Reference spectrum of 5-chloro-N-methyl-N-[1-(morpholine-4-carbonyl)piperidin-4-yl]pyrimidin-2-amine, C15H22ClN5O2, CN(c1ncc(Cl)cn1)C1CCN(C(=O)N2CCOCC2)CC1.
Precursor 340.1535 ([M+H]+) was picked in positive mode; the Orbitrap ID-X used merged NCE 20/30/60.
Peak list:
340.1528 <481>; 253.0850 <512>; 225.0542 <40>; 197.1283 <1000>; 182.0481 <223>; 144.0321 <74>; 143.0814 <92>; 114.0547 <743>; 110.0598 <735>; 70.0284 <474>; 67.0539 <540>; 42.0337 <42>
